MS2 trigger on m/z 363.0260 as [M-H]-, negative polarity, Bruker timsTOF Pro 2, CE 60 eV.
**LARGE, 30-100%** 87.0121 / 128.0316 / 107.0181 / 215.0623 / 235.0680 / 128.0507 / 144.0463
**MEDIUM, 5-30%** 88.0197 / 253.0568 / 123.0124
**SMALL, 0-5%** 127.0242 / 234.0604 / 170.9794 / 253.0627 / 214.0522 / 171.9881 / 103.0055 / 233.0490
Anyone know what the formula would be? C16H10F2N2O4S
RDBE: 12
Which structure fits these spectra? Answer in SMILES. O=C(O)c1cc(NS(=O)(=O)c2cccc3ncccc23)c(F)cc1F
